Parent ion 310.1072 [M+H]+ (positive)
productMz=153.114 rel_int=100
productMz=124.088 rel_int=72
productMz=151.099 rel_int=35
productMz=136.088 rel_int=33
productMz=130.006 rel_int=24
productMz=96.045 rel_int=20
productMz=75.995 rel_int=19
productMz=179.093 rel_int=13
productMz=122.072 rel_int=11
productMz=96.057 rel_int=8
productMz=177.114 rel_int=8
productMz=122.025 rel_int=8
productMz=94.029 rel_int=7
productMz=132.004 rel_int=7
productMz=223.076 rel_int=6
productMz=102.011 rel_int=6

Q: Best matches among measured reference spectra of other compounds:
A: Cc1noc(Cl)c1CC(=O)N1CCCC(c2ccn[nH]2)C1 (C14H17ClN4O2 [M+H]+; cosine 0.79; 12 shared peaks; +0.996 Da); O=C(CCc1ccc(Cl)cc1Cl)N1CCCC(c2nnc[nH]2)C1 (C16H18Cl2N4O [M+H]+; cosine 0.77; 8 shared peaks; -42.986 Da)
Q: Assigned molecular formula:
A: C13H16ClN5O2
Q: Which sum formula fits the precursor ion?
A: C13H17ClN5O2+
Q: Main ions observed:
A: 153.114 C7H13N4+; 130.006 C5H5ClNO+; 124.088 C6H10N3+; 96.045 C5H6NO+; 75.995 C2H3ClN+
Q: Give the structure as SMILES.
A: Cc1noc(Cl)c1CC(=O)N1CCCC(c2nnc[nH]2)C1
Q: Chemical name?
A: 2-(5-chloro-3-methyl-1,2-oxazol-4-yl)-1-[3-(4H-1,2,4-triazol-3-yl)piperidin-1-yl]ethan-1-one
Q: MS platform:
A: Bruker timsTOF Pro 2
Q: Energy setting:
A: 40 eV
Q: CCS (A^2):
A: 165.0
